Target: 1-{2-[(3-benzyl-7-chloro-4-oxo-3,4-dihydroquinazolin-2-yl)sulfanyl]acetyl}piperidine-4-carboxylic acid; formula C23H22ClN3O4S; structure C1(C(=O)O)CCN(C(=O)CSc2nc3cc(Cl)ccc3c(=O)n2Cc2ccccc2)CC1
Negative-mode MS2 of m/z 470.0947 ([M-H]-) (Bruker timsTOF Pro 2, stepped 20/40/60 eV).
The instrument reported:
strong (>30%): 341.0170 313.0224 470.0950 128.0724 379.0421
medium (5-30%): 279.0340 301.0223 221.9662 285.0452 267.0345 223.9815 222.9737 315.0375 160.0224 192.0099 281.0498
CCS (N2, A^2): 211.1
